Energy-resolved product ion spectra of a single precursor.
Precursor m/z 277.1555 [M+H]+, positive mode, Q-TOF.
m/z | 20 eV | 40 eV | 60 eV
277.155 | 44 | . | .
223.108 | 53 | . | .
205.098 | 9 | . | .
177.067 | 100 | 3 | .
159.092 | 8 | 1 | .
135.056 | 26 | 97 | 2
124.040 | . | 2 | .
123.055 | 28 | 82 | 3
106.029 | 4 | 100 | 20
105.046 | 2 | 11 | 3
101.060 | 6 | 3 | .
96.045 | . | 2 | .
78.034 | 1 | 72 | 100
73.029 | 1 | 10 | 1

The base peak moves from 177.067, C9H9N2O2+, at the lowest energy to 78.034, C5H4N+, at the highest.
Elemental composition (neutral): C15H20N2O3. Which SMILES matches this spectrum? CCOC(=O)CCN(CC1CC1)C(=O)c1ccccn1.
